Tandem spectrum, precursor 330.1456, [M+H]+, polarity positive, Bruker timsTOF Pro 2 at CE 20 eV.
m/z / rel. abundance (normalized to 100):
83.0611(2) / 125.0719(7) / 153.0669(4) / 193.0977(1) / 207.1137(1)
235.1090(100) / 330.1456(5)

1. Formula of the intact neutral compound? C17H19N3O4
2. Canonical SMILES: CC(=O)N1CCN(C(=O)c2ccc(Cn3ccccc3=O)o2)CC1
3. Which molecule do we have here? 1-{[5-(4-acetylpiperazine-1-carbonyl)furan-2-yl]methyl}-1,2-dihydropyridin-2-one
